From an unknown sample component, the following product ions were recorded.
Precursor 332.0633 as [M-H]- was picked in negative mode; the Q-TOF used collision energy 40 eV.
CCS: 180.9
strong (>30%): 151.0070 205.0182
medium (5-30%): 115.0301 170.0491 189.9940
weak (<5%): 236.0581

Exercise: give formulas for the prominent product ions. 236.0581 C11H11ClN3O-; 205.0182 C10H6ClN2O-; 189.9940 C9H3ClN2O-; 151.0070 C7H4ClN2-; 115.0301 C7H3N2-
Which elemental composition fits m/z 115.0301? C7H3N2-
Neutral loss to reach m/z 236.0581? C5H4S
Deduce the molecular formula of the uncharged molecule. C16H16ClN3OS
Calc. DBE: 10
Any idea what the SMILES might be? CC(C(=O)Nc1ccc(C#N)c(Cl)c1)N(C)Cc1cccs1
